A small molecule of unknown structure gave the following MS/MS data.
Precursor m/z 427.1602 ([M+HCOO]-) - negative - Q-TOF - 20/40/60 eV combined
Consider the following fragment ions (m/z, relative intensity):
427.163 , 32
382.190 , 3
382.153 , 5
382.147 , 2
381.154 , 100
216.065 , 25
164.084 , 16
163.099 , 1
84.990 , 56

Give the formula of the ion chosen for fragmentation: C19H22F3N4O4-. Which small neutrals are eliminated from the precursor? CH2O2 (formic acid from the adduct) to 381.154. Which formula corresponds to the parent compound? C18H21F3N4O2. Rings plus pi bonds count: 9. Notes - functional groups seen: urea, benzene ring, pyrazole, trifluoromethyl. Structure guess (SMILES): Cc1nn(C)cc1C(C)NC(=O)NC1(c2cccc(OC(F)(F)F)c2)CC1.
